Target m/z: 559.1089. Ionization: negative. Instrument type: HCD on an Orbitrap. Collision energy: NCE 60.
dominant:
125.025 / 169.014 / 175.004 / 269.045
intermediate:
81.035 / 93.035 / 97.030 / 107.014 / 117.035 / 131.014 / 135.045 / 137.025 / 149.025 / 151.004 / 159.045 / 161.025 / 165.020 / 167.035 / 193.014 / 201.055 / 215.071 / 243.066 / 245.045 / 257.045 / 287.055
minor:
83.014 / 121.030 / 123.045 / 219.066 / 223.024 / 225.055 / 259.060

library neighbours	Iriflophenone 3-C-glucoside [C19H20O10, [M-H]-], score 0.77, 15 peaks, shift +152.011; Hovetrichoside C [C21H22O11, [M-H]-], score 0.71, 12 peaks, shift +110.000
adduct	[M-H]-
neutral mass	560.1166
formula	C26H24O14
fragments	287.055 C15H11O6-; 269.045 C15H9O5-; 175.004 C9H3O4-; 169.014 C7H5O5-; 125.025 C6H5O3-
class	Organooxygen compounds / Carbohydrates and carbohydrate conjugates
smiles	O=C(OC1C(c2c(O)cc(O)c(C(=O)c3ccc(O)cc3)c2O)OC(CO)C(O)C1O)c1cc(O)c(O)c(O)c1
